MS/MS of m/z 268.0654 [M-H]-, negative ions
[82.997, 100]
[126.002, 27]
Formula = C12H15NO4S
Smiles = O=C(NCC1(C(=O)O)CCOCC1)c1ccsc1
Instrument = Bruker timsTOF Pro 2
Collision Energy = 60 eV
Ccs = 162.4
